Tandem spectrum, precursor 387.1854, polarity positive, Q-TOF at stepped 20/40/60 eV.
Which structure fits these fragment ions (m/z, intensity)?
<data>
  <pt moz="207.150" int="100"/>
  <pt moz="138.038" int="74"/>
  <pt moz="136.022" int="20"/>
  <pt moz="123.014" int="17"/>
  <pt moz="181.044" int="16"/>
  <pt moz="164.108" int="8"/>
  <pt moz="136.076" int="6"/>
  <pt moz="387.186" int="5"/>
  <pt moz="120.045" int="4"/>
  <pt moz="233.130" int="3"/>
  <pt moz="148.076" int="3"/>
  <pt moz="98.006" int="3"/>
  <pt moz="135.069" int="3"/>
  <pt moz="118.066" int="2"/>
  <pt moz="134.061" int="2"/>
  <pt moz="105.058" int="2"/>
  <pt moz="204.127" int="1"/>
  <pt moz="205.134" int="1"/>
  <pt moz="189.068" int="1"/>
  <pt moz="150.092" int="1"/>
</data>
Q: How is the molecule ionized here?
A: [M+H]+
Q: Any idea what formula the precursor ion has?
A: C20H27N4O2S+
Q: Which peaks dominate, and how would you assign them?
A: 207.150 C12H19N2O+, 138.038 C7H8NS+, 136.022 C7H6NS+
Q: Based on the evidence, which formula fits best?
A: C20H26N4O2S
Q: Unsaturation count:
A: 10
Q: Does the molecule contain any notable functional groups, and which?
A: aniline nitrogen, urea, benzene ring, piperazine, thiazole
Q: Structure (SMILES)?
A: CCOc1ccccc1N1CCN(C(=O)NC(c2nccs2)C2CC2)CC1
